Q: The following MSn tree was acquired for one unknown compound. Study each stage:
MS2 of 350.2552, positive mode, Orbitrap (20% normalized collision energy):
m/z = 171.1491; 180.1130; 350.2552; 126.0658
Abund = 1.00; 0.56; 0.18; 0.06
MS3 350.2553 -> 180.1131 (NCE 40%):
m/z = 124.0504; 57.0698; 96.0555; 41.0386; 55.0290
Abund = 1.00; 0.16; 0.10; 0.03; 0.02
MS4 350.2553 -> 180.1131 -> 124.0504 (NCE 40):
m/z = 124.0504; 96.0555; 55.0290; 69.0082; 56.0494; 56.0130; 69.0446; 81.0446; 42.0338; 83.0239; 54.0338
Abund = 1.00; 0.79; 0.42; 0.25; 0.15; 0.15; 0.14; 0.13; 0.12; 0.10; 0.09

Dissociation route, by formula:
C18H32N5O2+ -(C9H18N2O)-> C9H14N3O+ -(C4H8)-> C5H6N3O+
adduct: [M+H]+
formula: C18H31N5O2
smiles: CCC(C)n1nc(NC(=O)N2CCCN(C(=O)C(C)C)CC2)cc1C
name: N-[1-(butan-2-yl)-5-methyl-1H-pyrazol-3-yl]-4-(2-methylpropanoyl)-1,4-diazepane-1-carboxamide
